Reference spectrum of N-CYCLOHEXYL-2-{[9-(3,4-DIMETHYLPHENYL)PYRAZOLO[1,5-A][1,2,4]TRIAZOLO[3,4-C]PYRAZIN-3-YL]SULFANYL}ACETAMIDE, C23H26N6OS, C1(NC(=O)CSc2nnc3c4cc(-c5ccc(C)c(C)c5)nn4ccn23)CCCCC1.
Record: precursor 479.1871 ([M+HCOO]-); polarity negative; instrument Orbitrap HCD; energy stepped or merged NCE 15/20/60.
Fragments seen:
44.9977	378
72.9746	114
170.0639	999
262.1092	64
433.1826	236
